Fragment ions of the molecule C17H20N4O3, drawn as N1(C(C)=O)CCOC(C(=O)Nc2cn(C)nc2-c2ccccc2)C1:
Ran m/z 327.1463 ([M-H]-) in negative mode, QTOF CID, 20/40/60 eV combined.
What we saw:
<peaks>
157.0644	0.075
172.0887	0.027 (C10H10N3-)
184.0518	0.033 (C10H6N3O-)
214.0979	0.057 (C12H12N3O-)
230.0937	0.038 (C12H12N3O2-)
242.0928	0.052 (C13H12N3O2-)
285.1356	1.000 (C15H17N4O2-)
327.1458	0.570 (C17H19N4O3-)
</peaks>
